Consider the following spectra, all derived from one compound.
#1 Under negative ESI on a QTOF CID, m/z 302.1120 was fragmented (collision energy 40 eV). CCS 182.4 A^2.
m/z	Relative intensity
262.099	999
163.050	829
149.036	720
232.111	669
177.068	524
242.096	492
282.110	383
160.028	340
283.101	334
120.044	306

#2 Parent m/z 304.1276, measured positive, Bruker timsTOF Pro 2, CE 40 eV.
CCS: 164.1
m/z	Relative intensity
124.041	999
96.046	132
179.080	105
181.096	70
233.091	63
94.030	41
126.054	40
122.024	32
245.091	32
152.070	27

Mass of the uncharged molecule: 303.1193 from 302.1120 as [M-H]-; 303.1203 from 304.1276 as [M+H]+.
Q: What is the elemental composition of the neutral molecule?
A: C13H16F3N3O2
Q: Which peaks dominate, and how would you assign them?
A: from the [M-H]- precursor, 262.099 C13H13FN3O2-; 232.111 C12H14N3O2-; 177.068 C9H9N2O2-; 163.050 C6H6F3N2-; 149.036 C7H5N2O2-
Q: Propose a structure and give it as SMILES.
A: O=C(c1cncc(O)c1)N1CCCN(CC(F)(F)F)CC1
